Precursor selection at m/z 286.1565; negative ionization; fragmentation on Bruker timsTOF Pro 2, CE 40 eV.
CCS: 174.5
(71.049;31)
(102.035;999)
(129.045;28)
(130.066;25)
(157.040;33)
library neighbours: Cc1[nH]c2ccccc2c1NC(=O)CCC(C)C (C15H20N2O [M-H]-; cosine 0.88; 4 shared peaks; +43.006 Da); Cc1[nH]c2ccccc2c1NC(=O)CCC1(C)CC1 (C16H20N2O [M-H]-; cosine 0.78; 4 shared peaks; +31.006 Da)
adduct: [M-H]-
candidate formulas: C16H21N3O2 (+1.4 ppm), C13H22FN3O3 (-2.6 ppm), C14H20F3N3 (+9.9 ppm); 14 CHNOPSFCl formulas within 10 ppm
formula: C16H21N3O2
fragments: 157.040 C9H5N2O-, 102.035 C7H4N-, 71.049 C4H7O-
rdbe: 8
smiles: N#Cc1ccc(CNC(=O)N2CCOC(C)(CC)C2)cc1
name: N-[(4-cyanophenyl)methyl]-2-ethyl-2-methylmorpholine-4-carboxamide
